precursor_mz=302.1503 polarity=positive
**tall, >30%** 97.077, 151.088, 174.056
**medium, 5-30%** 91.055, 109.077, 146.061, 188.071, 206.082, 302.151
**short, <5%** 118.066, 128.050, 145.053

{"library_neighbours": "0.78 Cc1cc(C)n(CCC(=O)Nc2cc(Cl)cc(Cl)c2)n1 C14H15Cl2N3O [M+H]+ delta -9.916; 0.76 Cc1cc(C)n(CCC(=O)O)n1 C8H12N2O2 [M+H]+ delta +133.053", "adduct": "[M+H]+", "neutral_mass": "301.1426", "formula": "C16H19N3O3", "precursor_ion": "C16H20N3O3+", "fragments": "206.082 C11H12NO3+; 174.056 C10H8NO2+; 151.088 C8H11N2O+; 146.061 C9H8NO+; 97.077 C5H9N2+", "groups": "ester; amide; methoxy; benzene ring; pyrazole", "name": "methyl 3-[3-(3,5-dimethyl-1H-pyrazol-1-yl)propanamido]benzoate", "smiles": "COC(=O)c1cccc(NC(=O)CCn2nc(C)cc2C)c1", "instrument": "Bruker timsTOF Pro 2", "collision_energy": "20/40/60 eV combined", "ccs": "176.6"}
